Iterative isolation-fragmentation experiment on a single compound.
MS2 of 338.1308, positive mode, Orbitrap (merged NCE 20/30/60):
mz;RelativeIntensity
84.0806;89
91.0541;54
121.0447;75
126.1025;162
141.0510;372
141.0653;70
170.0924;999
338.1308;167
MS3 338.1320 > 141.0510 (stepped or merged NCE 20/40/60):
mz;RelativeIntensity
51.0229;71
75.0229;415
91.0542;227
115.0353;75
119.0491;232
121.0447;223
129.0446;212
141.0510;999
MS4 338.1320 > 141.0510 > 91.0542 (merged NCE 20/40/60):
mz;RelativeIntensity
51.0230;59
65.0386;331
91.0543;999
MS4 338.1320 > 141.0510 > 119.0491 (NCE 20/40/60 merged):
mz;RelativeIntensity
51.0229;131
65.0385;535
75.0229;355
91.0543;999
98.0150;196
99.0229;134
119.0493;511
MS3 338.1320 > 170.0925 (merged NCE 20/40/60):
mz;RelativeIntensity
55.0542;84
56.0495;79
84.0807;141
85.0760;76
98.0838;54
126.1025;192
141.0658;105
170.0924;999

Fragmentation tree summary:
C16H18F2N3O3+ -(C8H11N3O3)-> C8H7F2+ -(CF2)-> C7H7+
C16H18F2N3O3+ -(C9H6F2O)-> C7H12N3O2+
Question: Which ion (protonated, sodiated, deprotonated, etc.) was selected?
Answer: [M+H]+
Question: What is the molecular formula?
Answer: C16H17F2N3O3
Question: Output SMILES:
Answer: O=C(CCc1cccc(F)c1F)N1CCCC(c2n[nH]c(=O)o2)C1
